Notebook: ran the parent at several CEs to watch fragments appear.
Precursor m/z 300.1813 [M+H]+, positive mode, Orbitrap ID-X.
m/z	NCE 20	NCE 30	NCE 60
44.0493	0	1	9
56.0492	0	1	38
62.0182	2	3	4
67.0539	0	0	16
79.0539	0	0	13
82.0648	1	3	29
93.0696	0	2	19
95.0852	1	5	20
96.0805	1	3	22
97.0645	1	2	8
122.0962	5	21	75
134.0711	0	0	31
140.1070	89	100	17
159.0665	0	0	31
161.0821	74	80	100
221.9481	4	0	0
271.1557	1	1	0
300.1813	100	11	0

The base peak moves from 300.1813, C16H22N5O+, at the lowest energy to 161.0821, C8H9N4+, at the highest.
Deduce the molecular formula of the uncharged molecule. C16H21N5O. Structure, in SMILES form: O=C(CCC1CCNCC1)Nc1ccc(-c2ncn[nH]2)cc1. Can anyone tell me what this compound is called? 3-(piperidin-4-yl)-N-[4-(4H-1,2,4-triazol-3-yl)phenyl]propanamide.
